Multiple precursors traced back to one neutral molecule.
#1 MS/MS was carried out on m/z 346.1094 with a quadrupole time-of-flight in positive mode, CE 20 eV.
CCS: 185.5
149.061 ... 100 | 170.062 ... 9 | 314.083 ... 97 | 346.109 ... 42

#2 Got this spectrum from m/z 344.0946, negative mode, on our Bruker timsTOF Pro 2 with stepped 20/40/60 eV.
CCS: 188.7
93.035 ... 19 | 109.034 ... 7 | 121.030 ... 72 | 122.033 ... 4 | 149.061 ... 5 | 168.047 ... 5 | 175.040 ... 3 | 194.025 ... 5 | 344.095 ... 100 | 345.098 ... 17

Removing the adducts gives 345.1021 from 346.1094 as [M+H]+, 345.1019 from 344.0946 as [M-H]-.
{"formula": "C18H16FNO5", "fragments": "from the [M-H]- precursor, 194.025 C9H5FNO3-; 168.047 C8H7FNO2-; 149.061 C9H9O2-; 109.034 C6H4FN-; 93.035 C6H5O-", "smiles": "COC(=O)c1cc(NC(=O)Cc2ccc3c(c2)OCCO3)ccc1F", "name": "methyl 5-[2-(2,3-dihydro-1,4-benzodioxin-6-yl)acetamido]-2-fluorobenzoate"}
